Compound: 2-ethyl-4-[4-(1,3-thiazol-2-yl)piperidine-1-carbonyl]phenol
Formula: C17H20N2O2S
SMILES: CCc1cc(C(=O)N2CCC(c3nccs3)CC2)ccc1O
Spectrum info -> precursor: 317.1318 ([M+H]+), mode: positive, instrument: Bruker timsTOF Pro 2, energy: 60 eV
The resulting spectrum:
big peaks [30-100%]	149.0602, 103.0548, 91.0549, 77.0394
mid-size peaks [5-30%]	169.0795, 167.0643, 152.0533, 137.0296, 124.0218, 121.0654, 93.0705, 82.0658
